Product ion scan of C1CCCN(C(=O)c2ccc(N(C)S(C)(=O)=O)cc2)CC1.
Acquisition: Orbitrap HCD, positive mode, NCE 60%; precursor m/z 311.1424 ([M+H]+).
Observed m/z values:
Dominant, 30-100%	132.0438 [C8H6NO+], 231.1492 [C14H19N2O+]
Intermediate, 5-30%	105.0567 [C7H7N+], 133.0517 [C8H7NO+], 212.0374 [C9H10NO3S+], 232.1570 [C14H20N2O+]
Minor, 0-5%	55.0538 [C4H7+], 98.0958 [C6H12N+], 126.0906 [C7H12NO+], 203.1303 [C13H17NO+]
